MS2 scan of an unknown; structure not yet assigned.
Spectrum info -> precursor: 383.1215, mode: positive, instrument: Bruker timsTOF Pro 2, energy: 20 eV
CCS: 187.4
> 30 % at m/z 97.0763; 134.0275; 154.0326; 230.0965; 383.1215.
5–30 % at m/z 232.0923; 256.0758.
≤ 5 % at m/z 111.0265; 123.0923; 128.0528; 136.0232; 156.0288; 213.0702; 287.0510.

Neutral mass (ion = [M+H]+): 383.1215 - 1.0073 = 382.1142 Da.
Even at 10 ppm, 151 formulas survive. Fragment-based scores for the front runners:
C16H20ClFN6S -0.1 ppm, 99%
C14H16F2N8OS +1.7 ppm, 100%
C14H27N2O4PS2 -2.0 ppm, 100%
C16H22N4O3S2 +2.3 ppm, 100%
C12H21F2N6O2PS -2.7 ppm, 100%
Result: C16H22N4O3S2 (+2.3 ppm, RDBE 8). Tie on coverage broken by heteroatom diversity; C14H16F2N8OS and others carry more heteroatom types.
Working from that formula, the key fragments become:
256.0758 C10H14N3O3S+, loss of C6H9NS
230.0965 C9H16N3O2S+, loss of C7H7NOS
154.0326 C7H8NOS+, loss of C9H15N3O2S
136.0232 C7H6NS+, loss of C9H17N3O3S
134.0275 C4H8NO2S+, loss of C12H15N3OS
123.0923 C7H11N2+, loss of C9H12N2O3S2
97.0763 C5H9N2+, loss of C11H14N2O3S2
Match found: C16H22N4O3S2 / CCn1cc(C2CS(=O)(=O)CCN2C(=O)NCCc2ccsc2)cn1
